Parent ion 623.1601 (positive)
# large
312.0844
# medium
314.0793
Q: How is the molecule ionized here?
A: [2M+H]+
Q: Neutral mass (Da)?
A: 311.0762
Q: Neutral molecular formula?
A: C13H17N3O2S2
Q: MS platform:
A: Bruker timsTOF Pro 2
Q: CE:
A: 20 eV
Q: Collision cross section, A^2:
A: 239.8
